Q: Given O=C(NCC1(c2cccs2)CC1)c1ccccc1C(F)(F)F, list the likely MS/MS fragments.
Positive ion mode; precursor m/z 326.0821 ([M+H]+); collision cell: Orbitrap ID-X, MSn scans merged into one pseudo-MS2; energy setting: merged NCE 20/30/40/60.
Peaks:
75.0228: 0.12
113.0396: 0.13
125.0196: 0.10
130.0286: 0.10
137.0418: 0.10
145.0258: 1.00
173.0209: 0.86
